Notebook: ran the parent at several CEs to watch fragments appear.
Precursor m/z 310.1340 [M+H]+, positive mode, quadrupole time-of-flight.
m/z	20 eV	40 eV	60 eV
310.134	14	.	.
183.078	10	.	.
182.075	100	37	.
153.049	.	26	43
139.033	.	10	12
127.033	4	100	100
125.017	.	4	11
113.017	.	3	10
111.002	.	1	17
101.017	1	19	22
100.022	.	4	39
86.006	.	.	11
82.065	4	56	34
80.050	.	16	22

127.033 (C5H7N2S+) becomes the base peak at high energy, while 182.075 (C8H12N3S+) holds that role at low energy.
1. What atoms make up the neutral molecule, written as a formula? C13H19N5O2S
2. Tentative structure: COCCc1noc(CN2CCN(c3nccs3)CC2)n1
3. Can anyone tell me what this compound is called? 1-{[3-(2-methoxyethyl)-1,2,4-oxadiazol-5-yl]methyl}-4-(1,3-thiazol-2-yl)piperazine
